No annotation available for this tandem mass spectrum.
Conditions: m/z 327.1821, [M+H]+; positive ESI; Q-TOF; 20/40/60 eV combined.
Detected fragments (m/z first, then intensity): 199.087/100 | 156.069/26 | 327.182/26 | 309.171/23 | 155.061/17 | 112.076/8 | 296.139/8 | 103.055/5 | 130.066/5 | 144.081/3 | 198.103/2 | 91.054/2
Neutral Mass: 326.1743
Precursor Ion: C18H23N4O2+
Neutral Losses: H2O (water) to 309.171
Formula: C18H22N4O2
Smiles: Cc1ccc(-n2nc(C(=O)NC3CCC(=O)N(C)C3)cc2C)cc1
